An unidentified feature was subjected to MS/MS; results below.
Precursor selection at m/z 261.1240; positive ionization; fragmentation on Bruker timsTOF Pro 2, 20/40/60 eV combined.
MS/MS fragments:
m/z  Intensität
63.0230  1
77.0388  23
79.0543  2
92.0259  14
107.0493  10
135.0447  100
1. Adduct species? [M+H]+
2. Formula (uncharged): C14H16N2O3
3. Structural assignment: COc1ccc(C(=O)N(C)Cc2cc(C)on2)cc1
